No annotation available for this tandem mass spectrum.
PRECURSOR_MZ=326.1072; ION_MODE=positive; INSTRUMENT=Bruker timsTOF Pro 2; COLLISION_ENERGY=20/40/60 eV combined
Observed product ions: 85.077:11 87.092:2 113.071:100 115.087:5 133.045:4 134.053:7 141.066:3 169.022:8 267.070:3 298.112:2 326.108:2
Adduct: [M+H]+. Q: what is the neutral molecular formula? C15H17ClFN3O2. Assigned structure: CN1CCN(C(=O)NC2CC2c2ccc(Cl)c(F)c2)CC1=O. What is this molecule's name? N-[(1R,2S)-2-(4-chloro-3-fluorophenyl)cyclopropyl]-4-methyl-3-oxopiperazine-1-carboxamide.
